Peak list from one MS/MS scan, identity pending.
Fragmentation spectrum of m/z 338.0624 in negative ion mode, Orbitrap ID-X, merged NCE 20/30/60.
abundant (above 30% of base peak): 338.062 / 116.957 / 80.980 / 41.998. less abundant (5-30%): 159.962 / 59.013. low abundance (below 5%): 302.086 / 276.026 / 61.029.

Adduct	[M-H]-
Fragments	159.962 C5H3ClNOS-, 116.957 C4H2ClS-, 80.980 C4HS-, 59.013 C2H3O2-, 41.998 CNO-
Diagnostic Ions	41.998 = cyanate
Formula	C16H18ClNO3S
Rdbe	8
Groups	amide, alcohol, benzene ring, thiophene, aryl chloride
Smiles	Cc1ccc(C(CNC(=O)c2ccc(Cl)s2)OCCO)cc1
